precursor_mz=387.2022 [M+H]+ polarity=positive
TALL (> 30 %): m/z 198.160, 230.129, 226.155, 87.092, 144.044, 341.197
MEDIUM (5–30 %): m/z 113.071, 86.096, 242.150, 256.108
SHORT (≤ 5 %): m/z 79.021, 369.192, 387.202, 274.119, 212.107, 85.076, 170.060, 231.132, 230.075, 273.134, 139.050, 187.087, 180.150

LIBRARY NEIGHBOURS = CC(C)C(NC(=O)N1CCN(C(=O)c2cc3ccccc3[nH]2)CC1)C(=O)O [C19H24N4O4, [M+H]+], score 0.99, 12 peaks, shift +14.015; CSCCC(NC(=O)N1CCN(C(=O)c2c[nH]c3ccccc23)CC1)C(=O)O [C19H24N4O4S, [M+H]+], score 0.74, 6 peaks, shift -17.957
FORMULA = C20H26N4O4
SMILES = CCC(C)C(NC(=O)N1CCN(C(=O)c2cc3ccccc3[nH]2)CC1)C(=O)O
INSTRUMENT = Orbitrap ID-X
COLLISION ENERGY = NCE 20%
